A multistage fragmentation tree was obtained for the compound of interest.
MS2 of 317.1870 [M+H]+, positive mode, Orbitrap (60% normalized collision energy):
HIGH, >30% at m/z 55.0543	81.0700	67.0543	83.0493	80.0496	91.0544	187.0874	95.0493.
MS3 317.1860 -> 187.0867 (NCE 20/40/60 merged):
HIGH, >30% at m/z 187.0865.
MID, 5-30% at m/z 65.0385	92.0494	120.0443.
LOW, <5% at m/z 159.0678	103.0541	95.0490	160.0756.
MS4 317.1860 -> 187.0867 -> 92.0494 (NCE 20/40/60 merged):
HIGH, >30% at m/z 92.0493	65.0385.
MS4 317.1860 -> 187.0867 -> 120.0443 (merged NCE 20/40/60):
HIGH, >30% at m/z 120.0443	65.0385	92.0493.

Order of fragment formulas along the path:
C18H25N2O3+ -(C7H14O2)-> C11H11N2O+ -(C5H5NO)-> C6H6N+
C18H25N2O3+ -(C7H14O2)-> C11H11N2O+ -(C4H5N)-> C7H6NO+
What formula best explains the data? C18H24N2O3. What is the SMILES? COCC(Nc1ccc2nc(C3CC3)oc2c1)C1CCOCC1. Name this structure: 2-cyclopropyl-N-[2-methoxy-1-(oxan-4-yl)ethyl]-1,3-benzoxazol-6-amine.
